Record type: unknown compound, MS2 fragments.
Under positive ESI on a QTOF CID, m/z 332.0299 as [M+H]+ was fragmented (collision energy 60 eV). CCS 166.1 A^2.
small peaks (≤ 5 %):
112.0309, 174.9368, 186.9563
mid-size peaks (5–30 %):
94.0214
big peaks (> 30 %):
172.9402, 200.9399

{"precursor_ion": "C13H16BrFNO3+", "formula": "C13H15BrFNO3", "rdbe": "6", "smiles": "COC1CC(CO)N(C(=O)c2cc(F)cc(Br)c2)C1"}
